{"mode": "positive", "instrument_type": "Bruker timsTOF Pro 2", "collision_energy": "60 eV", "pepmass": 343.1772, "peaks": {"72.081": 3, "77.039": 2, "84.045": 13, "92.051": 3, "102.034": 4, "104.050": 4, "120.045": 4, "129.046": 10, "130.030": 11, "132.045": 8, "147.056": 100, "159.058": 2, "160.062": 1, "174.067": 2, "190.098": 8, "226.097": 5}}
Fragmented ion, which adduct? [M+H]+. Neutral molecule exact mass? 342.1692. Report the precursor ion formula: C18H23N4O3+. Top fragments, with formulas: 147.056 C8H7N2O+; 130.030 C8H4NO+; 84.045 C4H6NO+. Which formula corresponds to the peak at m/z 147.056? C8H7N2O+. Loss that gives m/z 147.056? C10H16N2O2. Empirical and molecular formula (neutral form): C18H22N4O3. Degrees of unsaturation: 10. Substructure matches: amide; lactam; benzene ring; pyrimidine. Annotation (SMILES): CC(C)N1CC(C(=O)N(C)Cc2nc3ccccc3c(=O)[nH]2)CC1=O.
